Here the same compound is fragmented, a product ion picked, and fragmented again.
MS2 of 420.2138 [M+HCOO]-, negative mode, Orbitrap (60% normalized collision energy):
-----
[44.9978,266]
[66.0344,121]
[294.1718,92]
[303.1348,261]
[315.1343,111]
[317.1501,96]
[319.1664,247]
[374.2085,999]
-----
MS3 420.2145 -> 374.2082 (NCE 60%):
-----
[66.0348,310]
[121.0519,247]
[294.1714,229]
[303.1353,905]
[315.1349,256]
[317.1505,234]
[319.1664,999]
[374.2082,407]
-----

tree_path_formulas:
C22H26N7O2- -(CH2O2)-> C21H24N7-
{"formula": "C21H25N7", "class": "Organoheterocyclic compounds > Diazinanes > Piperazines", "smiles": "Cc1cc(Nc2cc(N3CCN(C)CC3)nc(C=Cc3ccccc3)n2)n[nH]1"}
